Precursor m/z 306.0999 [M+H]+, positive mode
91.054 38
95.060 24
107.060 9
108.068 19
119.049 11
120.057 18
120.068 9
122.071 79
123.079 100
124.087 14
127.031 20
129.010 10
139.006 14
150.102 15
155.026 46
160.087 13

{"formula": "C15H16ClN3O2", "fragments": "155.026 C8H8ClO+; 150.102 C8H12N3+; 127.031 C7H8Cl+; 123.079 C6H9N3+; 122.071 C6H8N3+; 108.068 C6H8N2+; 95.060 C5H7N2+; 91.054 C7H7+", "groups": "amide; benzene ring; pyrimidine; aryl chloride", "smiles": "Cc1cc(CNC(=O)C(C)Oc2cccc(Cl)c2)ncn1", "instrument": "Orbitrap ID-X", "collision_energy": "60% (normalized)"}
